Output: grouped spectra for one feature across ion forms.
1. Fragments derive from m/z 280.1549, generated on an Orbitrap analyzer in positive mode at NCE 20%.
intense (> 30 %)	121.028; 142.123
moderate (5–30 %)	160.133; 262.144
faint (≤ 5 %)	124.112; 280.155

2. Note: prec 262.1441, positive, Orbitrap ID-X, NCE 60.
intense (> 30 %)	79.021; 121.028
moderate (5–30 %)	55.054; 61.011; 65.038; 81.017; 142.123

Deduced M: 279.1476 from 280.1549 as [M+H]+; 279.1474 from 262.1441 as [M+H-H2O]+.
Determine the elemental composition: C15H21NO4. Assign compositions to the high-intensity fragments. from the [M+H]+ precursor, 262.144 C15H20NO3+; 160.133 C8H18NO2+; 142.123 C8H16NO+; 124.112 C8H14N+; 121.028 C7H5O2+. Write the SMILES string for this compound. O=C(O)CCCCCCCNC(=O)c1ccccc1O. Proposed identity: Salcaprozic acid.
